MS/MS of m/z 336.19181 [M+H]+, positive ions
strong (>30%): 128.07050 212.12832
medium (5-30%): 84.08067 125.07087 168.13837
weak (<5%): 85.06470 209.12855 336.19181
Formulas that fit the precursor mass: C17H25N3O4 (+0.1 ppm), C15H27F2N3OS (+0.7 ppm), C10H25N9O2S (-2.0 ppm), C18H21N7 (-3.9 ppm), C10H22FN9O3 (+4.7 ppm); 14 CHNOPSFCl formulas within 5 ppm
Determine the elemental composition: C17H25N3O4
What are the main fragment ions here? 212.12832 C11H18NO3+; 168.13837 C10H18NO+; 128.07050 C6H10NO2+; 125.07087 C6H9N2O+; 85.06470 C5H9O+; 84.08067 C5H10N+
Compound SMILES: Cc1cc(OC2CCCN(C(=O)OC3CCOCC3)C2)nc(C)n1
Which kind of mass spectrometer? Orbitrap ID-X
Collision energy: 20% (normalized)
